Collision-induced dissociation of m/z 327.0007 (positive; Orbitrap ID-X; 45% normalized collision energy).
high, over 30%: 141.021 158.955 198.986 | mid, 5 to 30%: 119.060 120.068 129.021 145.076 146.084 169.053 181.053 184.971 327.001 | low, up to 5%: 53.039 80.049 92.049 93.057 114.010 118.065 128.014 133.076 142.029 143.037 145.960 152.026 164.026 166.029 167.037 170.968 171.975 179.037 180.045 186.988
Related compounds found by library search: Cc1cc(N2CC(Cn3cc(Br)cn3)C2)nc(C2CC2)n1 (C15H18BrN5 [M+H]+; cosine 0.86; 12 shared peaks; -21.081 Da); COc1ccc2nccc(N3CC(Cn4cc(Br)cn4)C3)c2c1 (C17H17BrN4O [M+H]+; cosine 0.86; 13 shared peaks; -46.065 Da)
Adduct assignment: [M+H]+
Which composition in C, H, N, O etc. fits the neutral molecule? C12H12BrClN4
Canonical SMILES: Clc1cnccc1N1CC(Cn2cc(Br)cn2)C1
